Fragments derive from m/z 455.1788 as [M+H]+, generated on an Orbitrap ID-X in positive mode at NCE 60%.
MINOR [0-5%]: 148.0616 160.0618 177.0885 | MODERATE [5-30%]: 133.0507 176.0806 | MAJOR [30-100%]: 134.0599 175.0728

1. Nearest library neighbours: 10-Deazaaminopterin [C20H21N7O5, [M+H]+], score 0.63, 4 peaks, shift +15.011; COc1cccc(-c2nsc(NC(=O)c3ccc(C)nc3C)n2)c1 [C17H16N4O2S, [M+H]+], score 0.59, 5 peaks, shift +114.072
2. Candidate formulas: C20H22N8O5 (+0.5 ppm), C20H34Cl2FN2O2P (-0.8 ppm), C15H31FO14 (+3.8 ppm); 123 CHNOPSFCl formulas within 5 ppm
3. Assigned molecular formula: C20H22N8O5
4. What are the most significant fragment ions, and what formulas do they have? 176.0806 C7H8N6+, 175.0728 C7H7N6+, 134.0599 C8H8NO+
5. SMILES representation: CN(Cc1cnc2nc(N)nc(N)c2n1)c1ccc(C(=O)NC(CCC(=O)O)C(=O)O)cc1
6. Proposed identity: methotrexate
